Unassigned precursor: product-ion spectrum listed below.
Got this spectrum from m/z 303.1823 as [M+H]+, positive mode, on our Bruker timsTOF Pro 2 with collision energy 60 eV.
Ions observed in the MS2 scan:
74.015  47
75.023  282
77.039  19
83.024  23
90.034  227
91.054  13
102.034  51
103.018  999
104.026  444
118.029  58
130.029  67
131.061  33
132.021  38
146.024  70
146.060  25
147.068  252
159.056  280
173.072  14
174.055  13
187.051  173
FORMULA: C16H22N4O2
SMILES: CCN(CC)CCNC(=O)c1ccc(-c2nc(C)no2)cc1
NAME: N-[2-(diethylamino)ethyl]-4-(3-methyl-1,2,4-oxadiazol-5-yl)benzamide
